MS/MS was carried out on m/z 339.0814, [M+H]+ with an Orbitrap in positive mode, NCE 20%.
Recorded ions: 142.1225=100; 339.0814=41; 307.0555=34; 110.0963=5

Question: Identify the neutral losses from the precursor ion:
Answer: CH4O (methanol) to 307.0555
Question: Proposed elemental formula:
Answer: C14H19BrN4O
Question: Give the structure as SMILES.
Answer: COCC1(CNc2ncc(Br)cc2C#N)CCNCC1
